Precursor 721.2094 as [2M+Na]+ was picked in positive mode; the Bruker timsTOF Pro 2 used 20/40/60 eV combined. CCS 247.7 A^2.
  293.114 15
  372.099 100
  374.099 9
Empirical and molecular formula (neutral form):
C16H19N3O4S
